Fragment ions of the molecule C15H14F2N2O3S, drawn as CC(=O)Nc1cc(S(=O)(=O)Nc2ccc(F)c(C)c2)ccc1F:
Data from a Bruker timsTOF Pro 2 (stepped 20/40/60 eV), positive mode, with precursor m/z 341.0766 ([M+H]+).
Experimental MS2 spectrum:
- dominant (30-100%): 124.0558 [C7H7FN+] / 125.0636
- intermediate (5-30%): 77.0388 [C6H5+] / 97.0444 [C6H6F+] / 218.0751
- minor (0-5%): 187.0588
